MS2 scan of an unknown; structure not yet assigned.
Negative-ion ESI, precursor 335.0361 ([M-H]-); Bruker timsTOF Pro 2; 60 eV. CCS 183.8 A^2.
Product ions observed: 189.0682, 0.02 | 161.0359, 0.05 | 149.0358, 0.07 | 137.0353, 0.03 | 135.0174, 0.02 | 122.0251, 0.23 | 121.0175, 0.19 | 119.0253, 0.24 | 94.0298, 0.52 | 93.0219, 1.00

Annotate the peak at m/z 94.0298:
C5H4NO-
Which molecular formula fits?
C16H14Cl2N2O2
IHD?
10
Which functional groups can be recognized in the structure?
amide, benzene ring, pyridine, pyrrolidine, aryl chloride
Tentative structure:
O=C(c1ccc(O)nc1)N1CCCC1c1ccc(Cl)c(Cl)c1
